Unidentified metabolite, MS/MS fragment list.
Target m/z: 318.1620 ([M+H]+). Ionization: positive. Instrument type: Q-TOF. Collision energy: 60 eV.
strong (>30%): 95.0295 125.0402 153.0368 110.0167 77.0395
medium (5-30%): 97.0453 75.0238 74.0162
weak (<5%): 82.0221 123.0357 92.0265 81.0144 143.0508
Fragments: 125.0402 C7H6FO+; 97.0453 C6H6F+; 95.0295 C6H4F+
Formula: C17H20FN3O2
Rdbe: 9
Smiles: COc1cc(C(=O)N2CCC(Cc3ncc[nH]3)CC2)ccc1F
